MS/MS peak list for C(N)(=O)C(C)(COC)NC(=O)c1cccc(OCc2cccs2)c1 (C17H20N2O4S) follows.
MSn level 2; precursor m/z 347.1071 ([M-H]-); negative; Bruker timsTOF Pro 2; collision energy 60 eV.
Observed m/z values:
+++ (30-100%): m/z 92.027, 93.035, 135.045, 160.041, 174.056, 176.071
++ (5-30%): m/z 118.030, 147.032, 159.032, 161.047, 162.056
+ (0-5%): m/z 106.043, 136.039, 136.043, 146.024, 206.082
